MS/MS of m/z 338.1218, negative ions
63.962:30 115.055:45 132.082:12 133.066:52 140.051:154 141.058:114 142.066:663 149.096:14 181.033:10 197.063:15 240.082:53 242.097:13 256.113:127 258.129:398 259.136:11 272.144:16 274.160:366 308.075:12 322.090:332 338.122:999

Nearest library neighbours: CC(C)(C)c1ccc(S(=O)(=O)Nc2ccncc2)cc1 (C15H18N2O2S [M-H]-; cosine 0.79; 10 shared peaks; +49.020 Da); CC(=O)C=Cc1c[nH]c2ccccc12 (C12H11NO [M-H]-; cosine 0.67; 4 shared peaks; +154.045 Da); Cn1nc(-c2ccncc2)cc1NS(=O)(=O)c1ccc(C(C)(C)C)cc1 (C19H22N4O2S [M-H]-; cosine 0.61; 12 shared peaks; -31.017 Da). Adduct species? [M-H]-. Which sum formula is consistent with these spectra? C20H21NO2S. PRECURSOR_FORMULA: C20H20NO2S-. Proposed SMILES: CC(C)(C)c1ccc(S(=O)(=O)Nc2ccc3ccccc3c2)cc1. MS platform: Orbitrap ID-X, MSn scans merged into one pseudo-MS2. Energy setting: merged NCE 20/40/60.
